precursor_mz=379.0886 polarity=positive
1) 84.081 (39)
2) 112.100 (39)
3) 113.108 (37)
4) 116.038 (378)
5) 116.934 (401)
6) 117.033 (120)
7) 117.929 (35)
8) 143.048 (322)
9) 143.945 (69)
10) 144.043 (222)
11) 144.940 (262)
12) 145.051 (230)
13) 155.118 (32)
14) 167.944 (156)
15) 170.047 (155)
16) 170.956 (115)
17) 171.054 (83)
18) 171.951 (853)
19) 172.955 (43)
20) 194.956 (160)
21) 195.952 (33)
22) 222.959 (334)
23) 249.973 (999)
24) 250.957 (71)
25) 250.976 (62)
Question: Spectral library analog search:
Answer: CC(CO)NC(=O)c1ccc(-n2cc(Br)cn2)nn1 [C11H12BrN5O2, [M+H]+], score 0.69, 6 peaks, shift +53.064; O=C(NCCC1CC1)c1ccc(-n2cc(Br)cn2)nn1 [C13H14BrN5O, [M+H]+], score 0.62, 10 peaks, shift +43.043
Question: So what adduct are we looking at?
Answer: [M+H]+
Question: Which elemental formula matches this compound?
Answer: C15H19BrN6O
Question: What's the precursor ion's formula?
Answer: C15H20BrN6O+
Question: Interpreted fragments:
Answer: 249.973 C8H5BrN5+; 171.054 C10H7N2O+; 170.047 C8H4N5+; 145.051 C7H5N4+; 144.940 C3H2BrN2+
Question: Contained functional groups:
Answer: amide, tertiary amine, piperazine, pyrazole, aryl bromide
Question: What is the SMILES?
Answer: CC1CN(C)CC(C)N1C(=O)c1ccc(-n2cc(Br)cn2)nn1
Question: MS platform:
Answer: Bruker timsTOF Pro 2
Question: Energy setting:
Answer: 60 eV
Question: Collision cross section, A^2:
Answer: 184.1
